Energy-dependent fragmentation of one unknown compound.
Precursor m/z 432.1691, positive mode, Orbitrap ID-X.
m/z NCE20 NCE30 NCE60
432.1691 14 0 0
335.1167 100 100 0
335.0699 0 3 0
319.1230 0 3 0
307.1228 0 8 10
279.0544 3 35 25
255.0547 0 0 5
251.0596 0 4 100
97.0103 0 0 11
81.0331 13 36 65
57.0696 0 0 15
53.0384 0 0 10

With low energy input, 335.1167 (C15H19N4O3S+) is the prominent product ion; with high energy input, 251.0596 (C10H11N4O2S+) is.
1. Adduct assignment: [M+H]+
2. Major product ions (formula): 335.1167 C15H19N4O3S+; 307.1228 C14H19N4O2S+; 279.0544 C11H11N4O3S+; 251.0596 C10H11N4O2S+; 81.0331 C5H5O+; 57.0696 C4H9+; 53.0384 C4H5+
3. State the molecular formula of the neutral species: C20H25N5O4S
4. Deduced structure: Cn1c(=O)c2c(SCC(=O)NCc3ccco3)nc(CC(C)(C)C)nc2n(C)c1=O
